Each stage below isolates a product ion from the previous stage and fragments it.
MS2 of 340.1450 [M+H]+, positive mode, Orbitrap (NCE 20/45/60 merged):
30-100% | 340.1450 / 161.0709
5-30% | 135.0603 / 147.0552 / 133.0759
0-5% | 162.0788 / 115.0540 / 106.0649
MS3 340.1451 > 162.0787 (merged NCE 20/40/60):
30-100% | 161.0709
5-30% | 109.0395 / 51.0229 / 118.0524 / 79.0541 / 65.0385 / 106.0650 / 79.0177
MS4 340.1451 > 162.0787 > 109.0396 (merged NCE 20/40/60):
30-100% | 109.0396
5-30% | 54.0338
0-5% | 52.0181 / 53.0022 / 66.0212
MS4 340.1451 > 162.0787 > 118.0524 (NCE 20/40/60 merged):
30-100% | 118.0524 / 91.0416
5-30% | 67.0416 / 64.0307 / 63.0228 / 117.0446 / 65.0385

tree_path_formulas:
C19H19FN3O2+ -(C10H9FNO)-> C9H10N2O+ -(C2H4O)-> C7H6N2+
FORMULA: C19H18FN3O2
SMILES: c1(F)ccc(C2(C(=O)NCc3ccc(-c4ccnn4C)o3)CC2)cc1
